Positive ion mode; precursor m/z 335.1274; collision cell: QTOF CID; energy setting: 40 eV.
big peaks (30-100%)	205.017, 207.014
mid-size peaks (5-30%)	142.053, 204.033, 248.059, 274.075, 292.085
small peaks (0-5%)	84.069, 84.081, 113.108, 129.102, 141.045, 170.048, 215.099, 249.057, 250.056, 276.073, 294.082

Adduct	[M+H]+
Neutral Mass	334.1197
Precursor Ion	C16H20ClN4O2+
Formula	C16H19ClN4O2
Groups	amide, alcohol, tertiary amine, benzene ring, piperazine, pyrazole, aryl chloride
Smiles	O=C(c1ccn(-c2ccccc2Cl)n1)N1CCN(CCO)CC1
